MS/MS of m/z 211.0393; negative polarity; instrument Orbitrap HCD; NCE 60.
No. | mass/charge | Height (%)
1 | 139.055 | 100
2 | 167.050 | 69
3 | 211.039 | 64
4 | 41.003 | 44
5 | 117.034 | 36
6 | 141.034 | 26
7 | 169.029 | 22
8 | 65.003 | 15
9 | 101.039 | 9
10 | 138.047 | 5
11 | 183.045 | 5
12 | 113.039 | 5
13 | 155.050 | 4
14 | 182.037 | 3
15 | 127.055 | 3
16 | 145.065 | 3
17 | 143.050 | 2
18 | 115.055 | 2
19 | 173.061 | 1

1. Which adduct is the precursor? [M-H]-
2. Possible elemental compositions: C5H12N2O5S (-0.5 ppm), C8H17ClS2 (+2.6 ppm), C13H8O3 (-3.6 ppm), C5H10ClFN4O2 (-5.0 ppm); 9 CHNOPSFCl formulas within 5 ppm
3. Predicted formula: C13H8O3
4. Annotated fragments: 183.045 C12H7O2-; 167.050 C12H7O-
5. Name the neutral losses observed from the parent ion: CO (carbon monoxide) to 183.045
6. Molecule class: Phenylpropanoids and polyketides / Coumarins and derivatives
7. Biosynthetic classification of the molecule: Shikimates and Phenylpropanoids > Coumarins > Simple coumarins
8. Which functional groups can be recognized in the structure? phenol, benzene ring
9. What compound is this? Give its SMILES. c1c(O)ccc2c1oc(=O)c1ccccc12
10. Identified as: urolithin B
